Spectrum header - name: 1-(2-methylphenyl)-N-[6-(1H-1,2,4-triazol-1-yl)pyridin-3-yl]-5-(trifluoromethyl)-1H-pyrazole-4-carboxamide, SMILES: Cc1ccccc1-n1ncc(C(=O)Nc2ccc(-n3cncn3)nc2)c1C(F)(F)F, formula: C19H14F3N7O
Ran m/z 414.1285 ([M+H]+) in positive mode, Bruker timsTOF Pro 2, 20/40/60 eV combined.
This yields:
```
414.1309 = 100 = C19H15F3N7O+
387.1193 = 43
118.0407 = 18
367.1129 = 12
253.0594 = 6 = C12H8F3N2O+
257.0830 = 4
327.1006 = 4 = C18H11N6O+
277.0891 = 4
```
